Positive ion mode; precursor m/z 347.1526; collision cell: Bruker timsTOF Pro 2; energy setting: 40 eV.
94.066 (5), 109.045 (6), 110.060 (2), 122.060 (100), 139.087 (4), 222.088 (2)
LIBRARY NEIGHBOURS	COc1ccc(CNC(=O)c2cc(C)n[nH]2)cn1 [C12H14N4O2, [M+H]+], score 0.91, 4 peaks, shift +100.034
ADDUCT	[M+H]+
FORMULA	C17H19FN4O3
FRAGMENTS	139.087 C7H11N2O+; 122.060 C7H8NO+; 109.045 C7H6F+; 94.066 C6H8N+
NAME	2-({[(4-fluorophenyl)methyl]carbamoyl}amino)-N-[(6-methoxypyridin-3-yl)methyl]acetamide
SMILES	COc1ccc(CNC(=O)CNC(=O)NCc2ccc(F)cc2)cn1
